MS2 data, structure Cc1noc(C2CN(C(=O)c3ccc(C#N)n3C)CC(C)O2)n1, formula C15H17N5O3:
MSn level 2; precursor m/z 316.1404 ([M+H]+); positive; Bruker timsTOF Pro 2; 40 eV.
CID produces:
78.0340 6 C5H4N+
83.0241 5 C3H3N2O+
105.0452 6 C6H5N2+
133.0402 100 C7H5N2O+
Collision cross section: 172.3
